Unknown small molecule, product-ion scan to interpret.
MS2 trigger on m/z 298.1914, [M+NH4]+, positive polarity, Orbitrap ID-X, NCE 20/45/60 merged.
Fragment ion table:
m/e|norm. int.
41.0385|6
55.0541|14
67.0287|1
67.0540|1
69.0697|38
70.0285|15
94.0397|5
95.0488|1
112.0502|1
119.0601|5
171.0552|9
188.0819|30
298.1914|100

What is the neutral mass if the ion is [M+NH4]+? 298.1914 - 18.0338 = 280.1576 Da.
The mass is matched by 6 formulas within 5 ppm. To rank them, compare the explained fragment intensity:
C18H20N2O 0.0 ppm, 100%
C8H18F2N8O +1.5 ppm, 89%
C10H22ClFN6 -1.0 ppm, 77%
C15H21FN2O2 -4.0 ppm, 69%
C13H20F4N2 +4.7 ppm, 47%
The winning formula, C18H20N2O, shows a 0.0 ppm deviation and RDBE 10.
Fragment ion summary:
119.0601 C7H7N2+, loss of C11H17NO
70.0285 C3H4NO+, loss of C15H20N2
55.0541 C4H7+, loss of C14H17N3O
41.0385 C3H5+, loss of C15H19N3O
This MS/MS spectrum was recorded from NC(C(=O)N1CCCc2ccccc2C1)c1ccccc1, which has the formula C18H20N2O.
